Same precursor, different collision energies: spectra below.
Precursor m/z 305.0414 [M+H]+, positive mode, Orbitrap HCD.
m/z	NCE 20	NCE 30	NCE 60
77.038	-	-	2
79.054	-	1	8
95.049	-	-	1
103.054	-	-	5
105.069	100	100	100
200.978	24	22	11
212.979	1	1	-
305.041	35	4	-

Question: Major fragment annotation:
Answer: 200.978 C6H5N2O2S2+, 105.069 C8H9+
Question: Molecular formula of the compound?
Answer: C14H12N2O2S2
Question: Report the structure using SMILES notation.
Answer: Cc1ccc(CSc2nc3[nH]c(O)cc(=O)c3s2)cc1
